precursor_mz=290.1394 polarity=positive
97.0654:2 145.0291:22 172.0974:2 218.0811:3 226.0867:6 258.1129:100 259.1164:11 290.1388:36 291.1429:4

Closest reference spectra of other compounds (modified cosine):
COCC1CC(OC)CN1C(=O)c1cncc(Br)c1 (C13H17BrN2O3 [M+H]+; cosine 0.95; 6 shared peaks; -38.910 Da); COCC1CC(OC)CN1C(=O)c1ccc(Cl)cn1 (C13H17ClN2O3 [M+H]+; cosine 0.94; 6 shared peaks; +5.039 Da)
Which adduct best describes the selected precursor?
[M+H]+
Formulas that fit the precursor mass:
C11H22F3NO2S (-0.7 ppm), C13H20FNO5 (-1.5 ppm), C8H21ClFN5O3 (+1.5 ppm), C16H19NO4 (+2.5 ppm); 22 CHNOPSFCl formulas within 10 ppm
Formula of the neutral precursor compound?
C16H19NO4
Identify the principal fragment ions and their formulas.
258.1129 C15H16NO3+; 226.0867 C14H12NO2+; 145.0291 C9H5O2+
From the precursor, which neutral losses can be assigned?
CH4O (methanol) to 258.1129
Elucidated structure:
c1c(C(=O)N2CC(OC)CC2COC)oc2ccccc12
Instrument:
Bruker timsTOF Pro 2
Which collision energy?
20 eV
Collision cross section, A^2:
165.1
